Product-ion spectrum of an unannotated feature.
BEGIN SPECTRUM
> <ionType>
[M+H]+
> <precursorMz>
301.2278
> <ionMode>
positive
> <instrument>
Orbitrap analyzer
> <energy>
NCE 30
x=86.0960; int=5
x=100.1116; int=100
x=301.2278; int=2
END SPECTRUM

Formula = C19H28N2O
Name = 2-(diethylamino)-N-(1,2,3,5,6,7-hexahydro-s-indacen-4-yl)propanamide
Smiles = CCN(CC)C(C)C(=O)Nc1c2c(cc3c1CCC3)CCC2
